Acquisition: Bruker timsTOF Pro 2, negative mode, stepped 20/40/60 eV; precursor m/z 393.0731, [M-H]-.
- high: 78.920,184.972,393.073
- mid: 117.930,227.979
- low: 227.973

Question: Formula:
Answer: C17H20BrFN4O
Question: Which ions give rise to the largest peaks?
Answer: 227.979 C7H7BrN3O-, 184.972 C6H6BrN2-, 78.920 Br-
Question: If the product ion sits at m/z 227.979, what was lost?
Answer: C10H12FN
Question: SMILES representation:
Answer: CN(C)C(CNC(=O)c1[nH]nc(C2CC2)c1Br)c1cccc(F)c1
